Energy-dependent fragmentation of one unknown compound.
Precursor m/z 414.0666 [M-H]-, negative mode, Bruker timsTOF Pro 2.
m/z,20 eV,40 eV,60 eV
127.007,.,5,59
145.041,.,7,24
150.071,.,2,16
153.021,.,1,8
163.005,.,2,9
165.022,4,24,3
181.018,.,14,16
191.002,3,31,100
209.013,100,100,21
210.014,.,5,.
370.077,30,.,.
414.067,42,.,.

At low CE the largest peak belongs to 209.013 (C9H6ClN2O2-); by high CE, 191.002 (C9H4ClN2O-) is largest.
1. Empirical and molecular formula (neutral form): C20H15ClFN3O4
2. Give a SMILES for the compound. O=C(OCc1cc(=O)n2cc(Cl)ccc2n1)C1CCN(c2ccc(F)cc2)C1=O
